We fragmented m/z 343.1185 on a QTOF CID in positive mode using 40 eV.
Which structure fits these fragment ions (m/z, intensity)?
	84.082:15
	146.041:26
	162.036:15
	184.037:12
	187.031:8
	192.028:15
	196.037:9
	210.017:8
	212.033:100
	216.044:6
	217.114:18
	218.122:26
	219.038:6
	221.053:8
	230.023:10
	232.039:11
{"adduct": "[M+H]+", "formula": "C15H14F4N4O", "smiles": "FC(F)(F)c1c(C(=O)N2CCCCC2)nnn1-c1ccc(F)cc1"}
